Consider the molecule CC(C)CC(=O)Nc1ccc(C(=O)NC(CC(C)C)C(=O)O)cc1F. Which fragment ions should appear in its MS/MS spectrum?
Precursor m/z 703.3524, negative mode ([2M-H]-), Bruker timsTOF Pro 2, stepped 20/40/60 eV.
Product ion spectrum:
# TALL [> 30 %]
351.172 [C18H24FN2O4-]
# MEDIUM [5–30 %]
307.182 [C17H24FN2O2-] / 174.092 [C11H12NO-] / 194.099 [C11H13FNO-]
